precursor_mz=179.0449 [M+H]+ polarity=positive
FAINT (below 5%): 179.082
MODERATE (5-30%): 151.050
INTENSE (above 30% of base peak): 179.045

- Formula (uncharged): C8H6N2O3
- State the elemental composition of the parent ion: C8H7N2O3+
- Note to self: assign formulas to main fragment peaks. 151.050 C7H7N2O2+
- From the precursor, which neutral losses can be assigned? CO (carbon monoxide) to 151.050
- Write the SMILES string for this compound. O=C(O)c1ccc2nc(O)cn2c1
- Instrument: Orbitrap ID-X
- CE: NCE 20%
